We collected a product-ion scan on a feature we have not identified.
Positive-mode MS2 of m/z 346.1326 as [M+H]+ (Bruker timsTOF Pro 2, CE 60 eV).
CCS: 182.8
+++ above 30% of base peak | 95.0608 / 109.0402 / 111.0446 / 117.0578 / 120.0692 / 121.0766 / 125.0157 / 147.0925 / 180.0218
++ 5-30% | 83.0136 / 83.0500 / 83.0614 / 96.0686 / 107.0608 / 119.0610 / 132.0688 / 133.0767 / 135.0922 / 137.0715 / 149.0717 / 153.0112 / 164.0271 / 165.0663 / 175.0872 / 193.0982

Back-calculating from [M+H]+, 346.1326 - 1.0073 yields a neutral mass of 345.1253 Da.
Of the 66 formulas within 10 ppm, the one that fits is C18H20ClN3O2 (+2.7 ppm, RDBE 10).
Explained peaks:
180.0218 C9H7ClNO+, loss of C9H14N2O
147.0925 C9H11N2+, loss of C9H10ClNO2
133.0767 C8H9N2+, loss of C10H12ClNO2
125.0157 C7H6Cl+, loss of C11H15N3O2; chlorobenzyl
121.0766 C7H9N2+, loss of C11H12ClNO2
117.0578 C8H7N+, loss of C10H14ClN2O2
111.0446 C6H7O2+, loss of C12H14ClN3
109.0402 C5H5N2O+, loss of C13H16ClNO
95.0608 C5H7N2+, loss of C13H14ClNO2
Bond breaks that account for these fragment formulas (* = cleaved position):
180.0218 *C(=O)N1Cc2ccc(Cl)cc2C1
117.0578 *c1ccc2c(c1)CN(*)C2
111.0446 *C(=O)C1CCCOC1*
109.0402 *OC(*)c1nccn1C
Verdict: n1ccn(C)c1C1OCCCC1C(=O)N1Cc2ccc(Cl)cc2C1 (formula C18H20ClN3O2).
